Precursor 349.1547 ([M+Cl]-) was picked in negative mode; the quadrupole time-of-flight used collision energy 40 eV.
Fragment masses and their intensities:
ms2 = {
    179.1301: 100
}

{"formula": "C16H22N6O", "fragments": "179.1301 C9H15N4-", "smiles": "CCN1CCN(C(=O)Nc2cnccc2C)CC1c1ncc[nH]1"}
